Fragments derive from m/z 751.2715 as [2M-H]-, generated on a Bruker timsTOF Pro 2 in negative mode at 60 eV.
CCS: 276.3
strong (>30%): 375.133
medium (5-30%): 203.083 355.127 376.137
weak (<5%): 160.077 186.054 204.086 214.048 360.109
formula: C20H19F3N2O2
fragments: 355.127 C20H17F2N2O2-, 203.083 C11H11N2O2-
smiles: Cc1cc(C(F)(F)F)ccc1CNC(=O)c1ccc2c(c1)NC(=O)C2(C)C
name: 3,3-dimethyl-N-{[2-methyl-4-(trifluoromethyl)phenyl]methyl}-2-oxo-2,3-dihydro-1H-indole-6-carboxamide
